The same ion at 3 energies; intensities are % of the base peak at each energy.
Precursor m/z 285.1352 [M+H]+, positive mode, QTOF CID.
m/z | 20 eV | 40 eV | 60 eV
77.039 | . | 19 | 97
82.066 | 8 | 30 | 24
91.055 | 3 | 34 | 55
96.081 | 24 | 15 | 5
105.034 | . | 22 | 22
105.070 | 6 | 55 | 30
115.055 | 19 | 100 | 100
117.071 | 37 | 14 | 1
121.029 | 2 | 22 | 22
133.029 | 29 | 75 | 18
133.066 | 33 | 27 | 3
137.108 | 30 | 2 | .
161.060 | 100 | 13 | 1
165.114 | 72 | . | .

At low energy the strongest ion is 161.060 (C10H9O2+), but at high energy 115.055 (C9H7+) outgrows it.
Q: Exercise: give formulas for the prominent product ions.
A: 161.060 C10H9O2+, 133.066 C9H9O+, 133.029 C8H5O2+, 121.029 C7H5O2+, 117.071 C9H9+, 115.055 C9H7+, 105.070 C8H9+, 105.034 C7H5O+
Q: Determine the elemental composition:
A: C15H16N4O2
Q: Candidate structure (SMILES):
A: c1cnnn1C1CN(C(=O)c2ccccc2OC2CC2)C1
